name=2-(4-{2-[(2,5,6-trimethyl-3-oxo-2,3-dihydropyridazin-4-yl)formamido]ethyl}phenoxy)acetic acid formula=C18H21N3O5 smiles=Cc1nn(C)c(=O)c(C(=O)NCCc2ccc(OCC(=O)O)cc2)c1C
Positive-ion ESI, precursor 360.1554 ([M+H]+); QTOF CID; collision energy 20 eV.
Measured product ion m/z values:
98.0967  0.16, 165.0595  0.04, 165.0662  0.16 C8H9N2O2+, 179.0708  0.86 C10H11O3+, 181.0734  0.03, 278.1545  0.06, 278.1594  0.06, 360.1557  1.00 C18H22N3O5+
